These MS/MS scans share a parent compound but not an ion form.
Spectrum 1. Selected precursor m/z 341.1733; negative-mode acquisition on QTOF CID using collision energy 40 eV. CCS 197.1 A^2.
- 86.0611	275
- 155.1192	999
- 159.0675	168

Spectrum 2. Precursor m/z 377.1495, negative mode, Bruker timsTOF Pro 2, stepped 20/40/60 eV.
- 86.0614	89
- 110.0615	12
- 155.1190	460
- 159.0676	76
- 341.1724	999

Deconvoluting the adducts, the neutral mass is 342.1806 from 341.1733 as [M-H]-; 342.1801 from 377.1495 as [M+Cl]-.
Best-fit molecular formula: C17H22N6O2. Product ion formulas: from the [M-H]- precursor, 159.0675 C8H7N4-, 155.1192 C8H15N2O-, 86.0611 C4H8NO-. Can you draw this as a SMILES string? CCNC(=O)C1CCCN(C(=O)Nc2ccc(-n3cccn3)nc2)C1. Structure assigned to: N3-ethyl-N1-[6-(1H-pyrazol-1-yl)pyridin-3-yl]piperidine-1,3-dicarboxamide.
